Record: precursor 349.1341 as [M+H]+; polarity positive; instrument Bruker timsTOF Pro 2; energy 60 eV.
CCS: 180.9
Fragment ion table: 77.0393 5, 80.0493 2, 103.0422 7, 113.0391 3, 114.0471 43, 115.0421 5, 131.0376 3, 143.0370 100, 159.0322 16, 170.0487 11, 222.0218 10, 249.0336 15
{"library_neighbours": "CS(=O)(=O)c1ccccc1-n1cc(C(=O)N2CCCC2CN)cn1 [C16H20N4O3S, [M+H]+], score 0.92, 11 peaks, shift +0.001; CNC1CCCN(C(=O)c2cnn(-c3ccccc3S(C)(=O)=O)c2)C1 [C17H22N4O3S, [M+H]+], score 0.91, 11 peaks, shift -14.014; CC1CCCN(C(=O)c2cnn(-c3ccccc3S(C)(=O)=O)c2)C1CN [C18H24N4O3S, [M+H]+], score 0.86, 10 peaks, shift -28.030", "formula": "C16H20N4O3S", "fragments": "249.0336 C11H9N2O3S+; 170.0487 C10H6N2O+; 77.0393 C6H5+", "smiles": "CC1CN(C(=O)c2cnn(-c3ccccc3S(C)(=O)=O)c2)CCN1"}
